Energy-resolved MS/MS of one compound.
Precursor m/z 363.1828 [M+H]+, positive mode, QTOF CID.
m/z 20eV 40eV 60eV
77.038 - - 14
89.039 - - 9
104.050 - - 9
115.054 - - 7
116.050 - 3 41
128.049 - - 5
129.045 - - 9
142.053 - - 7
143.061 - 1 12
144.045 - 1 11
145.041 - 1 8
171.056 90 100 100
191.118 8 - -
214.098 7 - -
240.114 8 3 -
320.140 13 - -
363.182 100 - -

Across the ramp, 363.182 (C21H23N4O2+) is the base peak at the low end and 171.056 (C10H7N2O+) at the high end.
FRAGMENTS	320.140 C19H18N3O2+; 171.056 C10H7N2O+; 144.045 C9H6NO+; 143.061 C9H7N2+; 116.050 C8H6N+; 77.038 C6H5+
FORMULA	C21H22N4O2
SMILES	COc1ccccc1N1CCN(C(=O)c2cnn(-c3ccccc3)c2)CC1
